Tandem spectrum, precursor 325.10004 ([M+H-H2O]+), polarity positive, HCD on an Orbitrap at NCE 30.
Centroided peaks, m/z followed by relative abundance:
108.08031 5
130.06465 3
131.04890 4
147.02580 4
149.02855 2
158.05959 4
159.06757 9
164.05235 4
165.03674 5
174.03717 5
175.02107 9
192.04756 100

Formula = C18H18N2O3S
Smiles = Cc1ccccc1NC(=O)NCC(O)c1ccc(-c2ccco2)s1
